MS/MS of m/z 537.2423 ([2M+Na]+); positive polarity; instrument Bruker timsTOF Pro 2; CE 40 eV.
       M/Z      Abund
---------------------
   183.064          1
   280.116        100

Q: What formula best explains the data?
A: C12H19NO5
Q: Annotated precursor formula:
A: C24H38N2NaO10+
Q: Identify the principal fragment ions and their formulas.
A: 280.116 C12H19NNaO5+
Q: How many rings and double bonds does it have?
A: 4
Q: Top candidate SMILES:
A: C1(COCC(=O)N2CCCC2C(=O)O)CCCO1
